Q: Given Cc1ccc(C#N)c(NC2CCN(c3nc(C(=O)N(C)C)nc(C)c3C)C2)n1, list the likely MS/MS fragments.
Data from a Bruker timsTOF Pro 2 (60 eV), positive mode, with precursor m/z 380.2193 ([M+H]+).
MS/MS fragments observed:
117.0452:5[C7H5N2+] 134.0741:5[C7H8N3+] 146.0725:2[C8H8N3+] 157.0644:2 157.0770:2[C10H9N2+] 158.0718:100[C9H8N3+] 169.0770:3[C11H9N2+] 171.0802:3 174.1037:3[C10H12N3+] 184.0877:3[C11H10N3+] 186.1034:16[C11H12N3+]
CCS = 191.9
